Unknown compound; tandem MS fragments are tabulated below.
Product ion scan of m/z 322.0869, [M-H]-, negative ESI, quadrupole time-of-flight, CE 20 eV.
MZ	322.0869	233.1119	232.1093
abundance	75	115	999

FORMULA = C14H17N3O4S
SMILES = NC(=O)NCc1ccc(C(=O)NC2(C(=O)O)CCSC2)cc1
